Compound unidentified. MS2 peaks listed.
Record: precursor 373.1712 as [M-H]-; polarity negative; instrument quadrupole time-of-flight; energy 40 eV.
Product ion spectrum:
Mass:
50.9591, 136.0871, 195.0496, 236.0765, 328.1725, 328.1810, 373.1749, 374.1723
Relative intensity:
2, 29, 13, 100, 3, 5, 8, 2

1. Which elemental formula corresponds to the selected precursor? C19H25N4O2S-
2. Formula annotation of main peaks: 236.0765 C12H14NO2S-; 195.0496 C10H11O2S-; 136.0871 C7H10N3-
3. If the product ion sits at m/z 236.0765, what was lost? C7H11N3
4. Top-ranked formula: C19H26N4O2S
5. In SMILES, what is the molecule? N(C(C)c1nnc2n1CCCCC2)S(=O)(=O)c1ccc2c(c1)CCCC2
